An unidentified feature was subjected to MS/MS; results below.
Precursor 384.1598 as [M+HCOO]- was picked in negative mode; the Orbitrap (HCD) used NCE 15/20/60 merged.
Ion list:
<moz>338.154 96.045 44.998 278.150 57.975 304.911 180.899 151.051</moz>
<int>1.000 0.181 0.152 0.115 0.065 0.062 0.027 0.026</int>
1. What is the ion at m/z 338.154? C16H24N3O3S-
2. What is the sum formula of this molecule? C16H25N3O3S
3. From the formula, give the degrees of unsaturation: 6
4. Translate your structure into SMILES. Cc1noc(C)c1C(=O)NCC1(N2CCSCC2)CCOCC1
